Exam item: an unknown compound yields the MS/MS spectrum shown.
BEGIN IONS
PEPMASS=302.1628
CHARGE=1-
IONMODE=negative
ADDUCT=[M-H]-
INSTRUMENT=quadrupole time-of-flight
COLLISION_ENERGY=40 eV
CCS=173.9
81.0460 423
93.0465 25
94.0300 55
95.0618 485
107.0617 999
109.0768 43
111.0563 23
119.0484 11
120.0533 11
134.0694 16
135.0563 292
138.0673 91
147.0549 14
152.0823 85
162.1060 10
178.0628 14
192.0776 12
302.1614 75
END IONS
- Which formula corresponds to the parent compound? C15H21N5O2
- functional_groups: amide, pyrazole
- SMILES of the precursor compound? Cc1cc(C)n(CC(=O)NC2CCOC2c2ccnn2C)n1
